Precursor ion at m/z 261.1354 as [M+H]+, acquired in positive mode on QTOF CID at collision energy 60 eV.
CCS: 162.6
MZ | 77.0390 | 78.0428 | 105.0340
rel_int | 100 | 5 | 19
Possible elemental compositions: C10H17FN4O3 (-1.3 ppm), C13H16N4O2 (+3.1 ppm), C12H20O6 (+8.2 ppm), C10H20N4O2S (-9.9 ppm); 12 CHNOPSFCl formulas within 10 ppm
Formula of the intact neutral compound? C13H16N4O2
Which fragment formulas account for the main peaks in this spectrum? 105.0340 C7H5O+; 77.0390 C6H5+
Which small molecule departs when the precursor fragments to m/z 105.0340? C6H12N4O
Anyone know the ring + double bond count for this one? 8
Functional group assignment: amide; alcohol; benzene ring
Structural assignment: c1(CNC(=O)c2ccccc2)cn(CC(C)O)nn1
Give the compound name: N-{[1-(2-hydroxypropyl)-1H-1,2,3-triazol-4-yl]methyl}benzamide
